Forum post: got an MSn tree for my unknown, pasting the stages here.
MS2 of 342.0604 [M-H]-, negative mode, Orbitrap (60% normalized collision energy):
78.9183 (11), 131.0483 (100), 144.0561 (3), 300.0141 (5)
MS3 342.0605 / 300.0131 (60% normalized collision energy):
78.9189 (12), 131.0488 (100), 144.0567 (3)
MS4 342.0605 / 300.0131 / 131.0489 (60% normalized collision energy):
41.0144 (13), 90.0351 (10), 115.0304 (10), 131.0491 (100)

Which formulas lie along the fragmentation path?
C17H17BrN3-, minus C3H6 gives C14H11BrN3-, minus C7H6Br gives C7H5N3-
Formula: C17H18BrN3
Smiles: CC(C)n1c(NCc2ccc(Br)cc2)nc2ccccc21
Name: N-[(4-BROMOPHENYL)METHYL]-1-(PROPAN-2-YL)-1H-1,3-BENZODIAZOL-2-AMINE
